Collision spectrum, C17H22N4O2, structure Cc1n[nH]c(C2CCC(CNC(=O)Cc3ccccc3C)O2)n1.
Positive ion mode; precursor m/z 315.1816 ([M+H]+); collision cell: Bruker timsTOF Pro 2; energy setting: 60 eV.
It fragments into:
>30%: 105.0705 [C8H9+]	122.0720 [C6H8N3+]	148.0878 [C8H10N3+]
5-30%: 77.0391 [C6H5+]	79.0545 [C6H7+]	80.0503 [C5H6N+]	81.0450 [C4H5N2+]	84.0559 [C3H6N3+]	92.0499 [C6H6N+]	96.0563 [C4H6N3+]	97.0639 [C6H9O+]	103.0546 [C8H7+]	107.0612 [C6H7N2+]	110.0720 [C5H8N3+]	112.0511 [C4H6N3O+]	124.0876 [C6H10N3+]	136.0879 [C7H10N3+]	166.0981 [C8H12N3O+]
CCS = 176.3
